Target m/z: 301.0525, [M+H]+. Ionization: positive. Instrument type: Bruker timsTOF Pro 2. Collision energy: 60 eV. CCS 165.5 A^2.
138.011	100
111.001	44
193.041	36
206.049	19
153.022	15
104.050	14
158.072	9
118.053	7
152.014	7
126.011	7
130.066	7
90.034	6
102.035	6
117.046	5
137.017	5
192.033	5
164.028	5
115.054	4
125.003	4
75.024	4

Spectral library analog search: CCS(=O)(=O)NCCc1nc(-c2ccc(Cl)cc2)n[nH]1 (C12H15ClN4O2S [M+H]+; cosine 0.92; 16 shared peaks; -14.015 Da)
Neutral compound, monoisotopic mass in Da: 300.0448
Formula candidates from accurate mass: C11H13ClN4O2S (+1.5 ppm), C9H12N6O2S2 (-3.6 ppm), C12H11F2N2O3P (-7.7 ppm); 66 CHNOPSFCl formulas within 10 ppm
Formula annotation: C11H13ClN4O2S
Propose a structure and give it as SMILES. CS(=O)(=O)NCCc1nc(-c2ccc(Cl)cc2)n[nH]1
